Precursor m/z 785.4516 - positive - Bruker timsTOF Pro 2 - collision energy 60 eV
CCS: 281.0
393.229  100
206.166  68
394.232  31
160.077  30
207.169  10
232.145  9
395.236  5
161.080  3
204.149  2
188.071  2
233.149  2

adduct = [2M+H]+
neutral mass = 392.2212
formula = C23H28N4O2
smiles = COc1cccc2[nH]cc(CC(=O)Nc3cc(C)cc(N4CCN(C)CC4)c3)c12
